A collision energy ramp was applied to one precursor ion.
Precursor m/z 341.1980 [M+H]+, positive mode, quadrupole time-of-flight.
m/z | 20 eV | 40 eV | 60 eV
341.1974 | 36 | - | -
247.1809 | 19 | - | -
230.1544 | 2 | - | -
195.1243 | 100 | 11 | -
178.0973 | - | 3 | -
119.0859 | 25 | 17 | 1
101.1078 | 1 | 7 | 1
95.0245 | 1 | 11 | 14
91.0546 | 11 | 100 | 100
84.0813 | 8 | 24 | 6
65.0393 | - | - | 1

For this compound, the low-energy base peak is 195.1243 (C9H15N4O+) and the high-energy base peak is 91.0546 (C7H7+).
Fragments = 247.1809 C15H23N2O+, 195.1243 C9H15N4O+, 119.0859 C9H11+, 95.0245 C4H3N2O+, 91.0546 C7H7+, 84.0813 C5H10N+
Formula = C19H24N4O2
Smiles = CCC(C(=O)N1CCC(NC(=O)c2cn[nH]c2)CC1)c1ccccc1
Name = N-[1-(2-phenylbutanoyl)piperidin-4-yl]-1H-pyrazole-4-carboxamide
